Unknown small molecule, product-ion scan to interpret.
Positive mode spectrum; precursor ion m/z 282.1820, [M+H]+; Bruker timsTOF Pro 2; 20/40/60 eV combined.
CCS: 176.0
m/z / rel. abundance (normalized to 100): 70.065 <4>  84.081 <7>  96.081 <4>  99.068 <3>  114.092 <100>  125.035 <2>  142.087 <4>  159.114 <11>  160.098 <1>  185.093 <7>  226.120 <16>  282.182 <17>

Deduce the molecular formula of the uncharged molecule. C14H23N3O3. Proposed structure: CC1CN(CC(=O)Nc2cc(C(C)(C)C)no2)CCO1.
